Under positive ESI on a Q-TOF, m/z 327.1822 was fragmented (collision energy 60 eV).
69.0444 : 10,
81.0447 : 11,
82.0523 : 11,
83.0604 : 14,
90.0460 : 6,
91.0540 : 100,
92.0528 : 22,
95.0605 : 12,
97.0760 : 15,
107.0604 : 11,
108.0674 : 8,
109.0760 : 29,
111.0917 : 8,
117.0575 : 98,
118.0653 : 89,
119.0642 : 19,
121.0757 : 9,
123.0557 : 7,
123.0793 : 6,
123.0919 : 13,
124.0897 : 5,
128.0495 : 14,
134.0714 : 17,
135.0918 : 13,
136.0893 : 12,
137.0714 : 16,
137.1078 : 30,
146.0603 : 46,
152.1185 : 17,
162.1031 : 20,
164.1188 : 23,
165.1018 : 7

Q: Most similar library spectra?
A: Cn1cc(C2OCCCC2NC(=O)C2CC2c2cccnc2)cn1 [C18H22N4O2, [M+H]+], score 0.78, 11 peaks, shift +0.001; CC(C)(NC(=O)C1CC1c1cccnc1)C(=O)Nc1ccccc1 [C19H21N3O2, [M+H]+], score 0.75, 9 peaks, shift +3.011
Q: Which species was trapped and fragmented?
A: [M+H]+
Q: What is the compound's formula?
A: C18H22N4O2
Q: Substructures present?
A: amide; pyridine; imidazole
Q: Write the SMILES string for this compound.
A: c1ccc(C2CC2C(=O)NC2CCOC2c2nccn2CC)cn1
